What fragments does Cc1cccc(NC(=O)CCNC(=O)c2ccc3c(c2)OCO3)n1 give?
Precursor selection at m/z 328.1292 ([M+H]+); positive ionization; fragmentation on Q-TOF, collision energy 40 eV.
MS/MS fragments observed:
149.0238 | 100; 109.0764 | 22; 163.0870 | 19; 145.0766 | 16; 92.0499 | 11; 121.0289 | 8; 121.0760 | 2
CCS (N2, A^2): 179.3
